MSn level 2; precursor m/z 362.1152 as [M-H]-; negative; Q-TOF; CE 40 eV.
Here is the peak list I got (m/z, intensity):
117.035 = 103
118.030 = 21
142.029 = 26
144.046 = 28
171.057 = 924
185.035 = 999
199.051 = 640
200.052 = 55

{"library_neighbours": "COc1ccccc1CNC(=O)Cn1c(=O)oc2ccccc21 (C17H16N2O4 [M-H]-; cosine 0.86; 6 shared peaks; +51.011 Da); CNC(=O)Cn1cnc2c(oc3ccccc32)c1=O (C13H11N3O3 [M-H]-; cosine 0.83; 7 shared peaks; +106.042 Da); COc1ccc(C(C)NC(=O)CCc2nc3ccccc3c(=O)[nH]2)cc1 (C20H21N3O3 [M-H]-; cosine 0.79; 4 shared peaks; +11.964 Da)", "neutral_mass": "363.1219", "formula": "C20H17N3O4", "smiles": "COc1cccc(CNC(=O)Cn2cnc3c(oc4ccccc43)c2=O)c1"}
